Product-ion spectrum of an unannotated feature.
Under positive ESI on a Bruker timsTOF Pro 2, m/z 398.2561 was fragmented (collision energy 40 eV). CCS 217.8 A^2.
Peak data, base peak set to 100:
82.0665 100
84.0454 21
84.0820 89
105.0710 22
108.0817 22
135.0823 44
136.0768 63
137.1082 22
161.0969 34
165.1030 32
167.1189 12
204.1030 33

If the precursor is [M+H]+, then M = 398.2561 - 1.0073 = 397.2488 Da.
10 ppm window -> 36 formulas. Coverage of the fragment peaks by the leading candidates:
C19H32FN5O3 -0.2 ppm, 100%
C20H36N3O3P -1.5 ppm, 100%
C22H31N5O2 +2.6 ppm, 100%
C17H32ClN9 +4.8 ppm, 96%
C19H35N5O2S -5.8 ppm, 100%
Tied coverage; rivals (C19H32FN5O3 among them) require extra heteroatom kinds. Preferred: C22H31N5O2, +2.6 ppm, RDBE 10.
Identify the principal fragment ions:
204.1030 C12H14NO2+, loss of C10H18N4
161.0969 C11H13O+, loss of C11H19N5O
135.0823 C9H11O+, loss of C13H21N5O
84.0820 C5H10N+, loss of C17H22N4O2; tetrahydropyridinium (piperidine type)
82.0665 C5H8N+, loss of C17H24N4O2
These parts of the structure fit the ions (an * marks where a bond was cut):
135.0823 *C(*)Oc1cc(C)ccc1C
84.0820 *C1CCNCC1
82.0665 *C1CCNCC1
Structure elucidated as Cc1ccc(C)c(OC2CCN(C(=O)c3nnn(C4CCNCC4)c3C)CC2)c1; its formula is C22H31N5O2.
Isomers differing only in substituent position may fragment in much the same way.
